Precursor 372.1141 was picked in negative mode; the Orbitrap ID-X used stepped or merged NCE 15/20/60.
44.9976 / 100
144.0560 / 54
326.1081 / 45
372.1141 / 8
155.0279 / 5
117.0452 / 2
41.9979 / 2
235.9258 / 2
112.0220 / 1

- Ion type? [M+HCOO]-
- What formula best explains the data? C16H17N5OS
- Fragment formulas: 326.1081 C16H16N5OS-, 155.0279 C6H7N2OS-
- Substructures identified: urea; pyridine; thiophene; pyrazole
- Putative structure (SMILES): O=C(NCCn1cc(-c2ccncc2)cn1)NCc1cccs1
